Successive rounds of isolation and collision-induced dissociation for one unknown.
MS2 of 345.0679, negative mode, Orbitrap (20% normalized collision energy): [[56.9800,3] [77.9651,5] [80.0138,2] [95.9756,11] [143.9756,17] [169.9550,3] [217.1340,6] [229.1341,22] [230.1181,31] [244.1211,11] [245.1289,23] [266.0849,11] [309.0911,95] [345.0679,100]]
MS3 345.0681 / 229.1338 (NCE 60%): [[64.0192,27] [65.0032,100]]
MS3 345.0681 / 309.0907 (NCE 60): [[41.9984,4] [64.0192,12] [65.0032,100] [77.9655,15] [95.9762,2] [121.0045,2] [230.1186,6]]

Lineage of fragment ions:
C14H18ClN2O4S-, minus ClH gives C14H17N2O4S-
- What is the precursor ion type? [M-H]-
- Molecular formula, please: C14H19ClN2O4S
- What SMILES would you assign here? CC(NC(=O)c1cc(S(N)(=O)=O)c(Cl)o1)C1CC2CCC1C2
- Substance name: N-(1-{bicyclo[2.2.1]heptan-2-yl}ethyl)-5-chloro-4-sulfamoylfuran-2-carboxamide
